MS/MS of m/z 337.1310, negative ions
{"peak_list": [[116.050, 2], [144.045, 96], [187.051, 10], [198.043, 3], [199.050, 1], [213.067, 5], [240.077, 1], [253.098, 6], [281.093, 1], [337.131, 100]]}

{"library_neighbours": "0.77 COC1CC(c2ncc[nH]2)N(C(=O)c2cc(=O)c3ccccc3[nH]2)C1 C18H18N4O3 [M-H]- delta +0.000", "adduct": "[M-H]-", "formula": "C18H18N4O3", "groups": "amide; benzene ring; pyridine; piperidine", "smiles": "Cc1noc(C2CCN(C(=O)c3cc4ccccc4c(=O)[nH]3)CC2)n1", "instrument": "Bruker timsTOF Pro 2", "collision_energy": "20/40/60 eV combined", "ccs": "188.4"}
